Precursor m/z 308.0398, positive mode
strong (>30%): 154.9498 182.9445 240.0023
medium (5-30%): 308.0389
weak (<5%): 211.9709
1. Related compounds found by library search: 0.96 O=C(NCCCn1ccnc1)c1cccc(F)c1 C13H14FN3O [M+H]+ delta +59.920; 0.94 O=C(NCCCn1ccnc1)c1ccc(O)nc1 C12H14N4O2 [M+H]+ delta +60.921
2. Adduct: [M+H]+
3. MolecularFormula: C13H14BrN3O
4. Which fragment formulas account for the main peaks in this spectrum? 240.0023 C10H11BrNO+; 182.9445 C7H4BrO+; 154.9498 C6H4Br+
5. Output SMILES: O=C(NCCCn1ccnc1)c1cccc(Br)c1
6. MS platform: Bruker timsTOF Pro 2
7. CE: 20/40/60 eV combined
8. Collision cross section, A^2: 167.6
